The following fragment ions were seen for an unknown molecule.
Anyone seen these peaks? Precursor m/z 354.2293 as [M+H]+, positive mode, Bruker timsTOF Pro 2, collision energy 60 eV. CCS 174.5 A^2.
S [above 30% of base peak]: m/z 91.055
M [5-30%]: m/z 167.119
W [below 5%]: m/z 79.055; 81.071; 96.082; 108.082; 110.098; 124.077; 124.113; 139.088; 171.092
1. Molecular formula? C20H27N5O
2. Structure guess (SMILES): c1ccc(Cn2cc(CNC(=O)N3CCC4(CCN(C)C4)C3)cn2)cc1
3. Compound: N-[(1-benzyl-1H-pyrazol-4-yl)methyl]-7-methyl-2,7-diazaspiro[4.4]nonane-2-carboxamide
